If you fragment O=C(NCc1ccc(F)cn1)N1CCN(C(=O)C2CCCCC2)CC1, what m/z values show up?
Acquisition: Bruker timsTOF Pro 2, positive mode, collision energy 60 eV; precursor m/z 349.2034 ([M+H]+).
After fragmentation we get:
{"mz": [153.0463, 110.0408, 90.0348, 87.0925, 83.0864, 83.0300],
 "intensity": [2, 100, 5, 19, 13, 11]}
Collision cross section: 178.2
